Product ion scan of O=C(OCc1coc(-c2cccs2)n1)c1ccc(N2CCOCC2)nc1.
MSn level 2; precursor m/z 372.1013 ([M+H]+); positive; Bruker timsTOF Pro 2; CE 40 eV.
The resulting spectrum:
Abundant (30-100%):
109.0110 209.0923 [C10H13N2O3+] 136.0219 [C7H6NS+]
Less abundant (5-30%):
165.0662 [C8H9N2O2+] 191.0818 [C10H11N2O2+] 164.0170 [C8H6NOS+] 111.0068 [C5H3O3+]
Low abundance (0-5%):
147.0554 [C8H7N2O+] 138.0182
Ion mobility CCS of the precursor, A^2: 196.3
